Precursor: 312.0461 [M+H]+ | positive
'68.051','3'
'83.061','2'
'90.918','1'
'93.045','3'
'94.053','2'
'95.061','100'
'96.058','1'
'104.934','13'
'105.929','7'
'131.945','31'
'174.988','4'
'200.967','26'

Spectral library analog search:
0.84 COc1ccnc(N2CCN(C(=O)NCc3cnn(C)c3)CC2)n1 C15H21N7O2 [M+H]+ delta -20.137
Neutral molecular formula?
C11H14BrN5O
Assign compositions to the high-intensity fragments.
200.967 C6H6BrN2O+; 174.988 C5H8BrN2+; 95.061 C5H7N2+
Assigned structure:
Cc1nn(C)c(C(=O)NCc2cnn(C)c2)c1Br
Which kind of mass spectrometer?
Bruker timsTOF Pro 2
CE:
60 eV
Collision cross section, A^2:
168.9
